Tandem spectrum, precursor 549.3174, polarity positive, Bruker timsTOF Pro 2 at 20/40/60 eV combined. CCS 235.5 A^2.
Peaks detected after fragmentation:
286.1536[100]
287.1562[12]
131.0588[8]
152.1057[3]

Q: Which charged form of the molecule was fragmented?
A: [2M+Na]+
Q: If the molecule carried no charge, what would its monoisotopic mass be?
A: 263.1634
Q: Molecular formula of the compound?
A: C14H21N3O2
Q: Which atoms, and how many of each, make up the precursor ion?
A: C28H42N6NaO4+
Q: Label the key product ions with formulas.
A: 286.1536 C14H21N3NaO2+, 131.0588 C6H8N2Na+
Q: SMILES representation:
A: COC1CCCCC1NC(=O)NCc1ccccn1
